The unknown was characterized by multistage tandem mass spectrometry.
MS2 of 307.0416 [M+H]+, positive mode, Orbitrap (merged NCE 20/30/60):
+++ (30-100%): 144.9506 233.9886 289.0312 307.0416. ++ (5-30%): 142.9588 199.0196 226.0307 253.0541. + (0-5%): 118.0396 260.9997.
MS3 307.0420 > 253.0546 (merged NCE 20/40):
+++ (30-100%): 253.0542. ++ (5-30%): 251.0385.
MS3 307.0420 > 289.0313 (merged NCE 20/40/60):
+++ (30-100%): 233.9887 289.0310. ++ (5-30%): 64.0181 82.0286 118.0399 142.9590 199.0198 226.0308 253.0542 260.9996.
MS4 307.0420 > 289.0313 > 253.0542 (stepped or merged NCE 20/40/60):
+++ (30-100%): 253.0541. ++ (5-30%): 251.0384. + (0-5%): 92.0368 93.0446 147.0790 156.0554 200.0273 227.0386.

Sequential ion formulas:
C13H12ClN4OS+ -(ClH3O)-> C13H9N4S+
C13H12ClN4OS+ -(H2O)-> C13H10ClN4S+ -(ClH)-> C13H9N4S+
1. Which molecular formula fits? C13H11ClN4OS
2. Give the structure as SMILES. CCc1nc2c(NC(=O)c3ccc(Cl)s3)cccn2n1
3. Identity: 5-CHLORO-N-{2-ETHYL-[1,2,4]TRIAZOLO[1,5-A]PYRIDIN-8-YL}THIOPHENE-2-CARBOXAMIDE
